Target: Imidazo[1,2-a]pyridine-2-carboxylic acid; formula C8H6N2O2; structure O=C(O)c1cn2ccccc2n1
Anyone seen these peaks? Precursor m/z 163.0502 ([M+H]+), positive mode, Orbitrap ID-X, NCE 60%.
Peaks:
163.050 18
135.055 22
117.045 49
108.044 3
90.034 100
81.033 5
65.038 17
63.023 15
